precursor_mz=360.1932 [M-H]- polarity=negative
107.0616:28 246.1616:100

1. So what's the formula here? C19H27N3O4
2. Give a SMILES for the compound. CC(C)(C(=O)O)C(=O)Nc1cccc(NC(=O)CN2CCCCCC2)c1
3. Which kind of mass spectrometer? Bruker timsTOF Pro 2
4. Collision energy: 40 eV
5. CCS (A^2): 199.8
